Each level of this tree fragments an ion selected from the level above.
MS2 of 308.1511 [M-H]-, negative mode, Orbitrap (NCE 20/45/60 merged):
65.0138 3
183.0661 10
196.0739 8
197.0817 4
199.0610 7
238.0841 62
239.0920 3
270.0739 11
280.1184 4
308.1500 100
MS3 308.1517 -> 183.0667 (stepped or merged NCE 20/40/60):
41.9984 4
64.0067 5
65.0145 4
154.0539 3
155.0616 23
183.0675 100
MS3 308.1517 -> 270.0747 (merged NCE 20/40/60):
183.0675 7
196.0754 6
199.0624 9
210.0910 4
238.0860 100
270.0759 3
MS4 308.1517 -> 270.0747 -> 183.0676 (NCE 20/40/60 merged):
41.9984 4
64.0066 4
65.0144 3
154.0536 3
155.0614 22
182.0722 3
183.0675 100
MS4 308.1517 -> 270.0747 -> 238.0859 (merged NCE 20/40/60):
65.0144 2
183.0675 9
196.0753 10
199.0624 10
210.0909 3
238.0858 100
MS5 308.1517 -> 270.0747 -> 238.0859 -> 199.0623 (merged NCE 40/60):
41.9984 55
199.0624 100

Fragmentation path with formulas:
C17H18N5O- -(C7H11NO)-> C10H7N4-
- Best-fit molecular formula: C17H19N5O
- Give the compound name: 2-(3-METHYLPHENYL)-5-[(PYRROLIDIN-1-YL)METHYL]-4H,7H-[1,2,4]TRIAZOLO[1,5-A]PYRIMIDIN-7-ONE
- In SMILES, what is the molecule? Cc1cccc(-c2nc3nc(CN4CCCC4)cc(=O)n3[nH]2)c1
